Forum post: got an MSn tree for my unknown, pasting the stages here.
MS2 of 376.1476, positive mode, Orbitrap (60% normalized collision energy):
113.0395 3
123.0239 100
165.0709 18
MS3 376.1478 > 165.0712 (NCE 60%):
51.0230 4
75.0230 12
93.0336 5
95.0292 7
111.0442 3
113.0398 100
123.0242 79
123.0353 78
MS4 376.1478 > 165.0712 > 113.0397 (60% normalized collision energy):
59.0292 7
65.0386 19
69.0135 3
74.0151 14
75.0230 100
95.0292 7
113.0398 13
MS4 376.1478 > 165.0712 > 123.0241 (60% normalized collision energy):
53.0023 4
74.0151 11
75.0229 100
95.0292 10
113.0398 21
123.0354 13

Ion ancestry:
C21H24ClFNO2+ -(C11H14ClNO)-> C10H10FO+ -(C4H4)-> C6H6FO+
C21H24ClFNO2+ -(C11H14ClNO)-> C10H10FO+ -(C3H6)-> C7H4FO+
ADDUCT	[M+H]+
FORMULA	C21H23ClFNO2
NAME	haloperidol
SMILES	O=C(CCCN1CCC(O)(c2ccc(Cl)cc2)CC1)c1ccc(F)cc1
